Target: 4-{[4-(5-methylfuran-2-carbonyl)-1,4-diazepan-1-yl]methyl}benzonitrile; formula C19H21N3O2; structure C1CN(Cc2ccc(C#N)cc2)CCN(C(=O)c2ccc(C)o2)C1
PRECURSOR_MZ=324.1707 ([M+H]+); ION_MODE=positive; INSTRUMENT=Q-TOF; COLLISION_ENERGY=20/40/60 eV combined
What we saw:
MAJOR, > 30 %: 109.0286 [C6H5O2+], 324.1711 [C19H22N3O2+] | MODERATE, 5–30 %: 116.0497 [C8H6N+], 166.0870 [C9H12NO2+], 214.0981 [C12H12N3O+], 281.1291 [C17H17N2O2+] | MINOR, ≤ 5 %: 89.0386 [C7H5+], 138.0554 [C7H8NO2+], 171.0923 [C11H11N2+], 173.1080 [C11H13N2+], 242.1292 [C14H16N3O+]
